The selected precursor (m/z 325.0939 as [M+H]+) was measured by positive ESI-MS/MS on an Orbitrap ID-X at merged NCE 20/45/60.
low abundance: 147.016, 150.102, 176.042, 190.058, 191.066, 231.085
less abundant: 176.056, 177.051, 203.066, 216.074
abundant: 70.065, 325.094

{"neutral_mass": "324.0868", "precursor_ion": "C11H16F3N4O2S+", "fragments": "231.085 C9H10F3N4+, 216.074 C9H9F3N3+, 176.042 C6H5F3N3+, 70.065 C4H8N+", "diagnostic_ions": "70.065 = pyrrolinium (proline/pyrrolidine immonium)", "formula": "C11H15F3N4O2S", "rdbe": "5", "groups": "aniline nitrogen, sulfonamide, pyrrolidine, pyrimidine, trifluoromethyl", "smiles": "CN(C1CCN(c2cc(C(F)(F)F)ncn2)C1)S(C)(=O)=O"}
